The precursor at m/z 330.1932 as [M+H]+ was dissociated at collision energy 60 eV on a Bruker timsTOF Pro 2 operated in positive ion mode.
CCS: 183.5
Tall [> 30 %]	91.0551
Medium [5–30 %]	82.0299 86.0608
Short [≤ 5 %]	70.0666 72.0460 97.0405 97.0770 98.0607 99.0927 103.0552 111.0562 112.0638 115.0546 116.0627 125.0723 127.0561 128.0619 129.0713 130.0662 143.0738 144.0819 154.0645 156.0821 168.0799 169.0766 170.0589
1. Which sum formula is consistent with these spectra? C17H23N5O2
2. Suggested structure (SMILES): CCC(CNC(=O)c1cn(CC(=O)N(C)C)nn1)c1ccccc1
